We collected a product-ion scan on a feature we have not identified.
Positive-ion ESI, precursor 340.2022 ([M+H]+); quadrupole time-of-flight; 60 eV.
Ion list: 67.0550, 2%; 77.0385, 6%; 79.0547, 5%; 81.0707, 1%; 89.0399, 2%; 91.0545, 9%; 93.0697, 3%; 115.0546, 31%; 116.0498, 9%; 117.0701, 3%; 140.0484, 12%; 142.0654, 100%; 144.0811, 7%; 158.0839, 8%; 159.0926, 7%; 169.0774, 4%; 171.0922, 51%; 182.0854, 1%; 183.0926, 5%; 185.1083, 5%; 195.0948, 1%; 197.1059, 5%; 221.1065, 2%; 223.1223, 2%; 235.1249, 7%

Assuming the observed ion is [M+H]+, M is 340.2022 - 1.0073 = 339.1949 Da.
Taking C20H25N3O2 from the 29 candidates at 10 ppm (+0.7 ppm error, RDBE 10).
Reading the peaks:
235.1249 C16H15N2+, loss of C4H11NO2
171.0922 C11H11N2+, loss of C9H15NO2
158.0839 C10H10N2+, loss of C10H16NO2
144.0811 C10H10N+, loss of C10H16N2O2
142.0654 C10H8N+, loss of C10H18N2O2
140.0484 C10H6N+, loss of C10H20N2O2
116.0498 C8H6N+, loss of C12H20N2O2
115.0546 C9H7+, loss of C11H19N3O2
91.0545 C7H7+, loss of C13H19N3O2
Hence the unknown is Cc1cc2ccccc2nc1N1CCC(C2OCCC2C(N)=O)CC1, corresponding to C20H25N3O2.
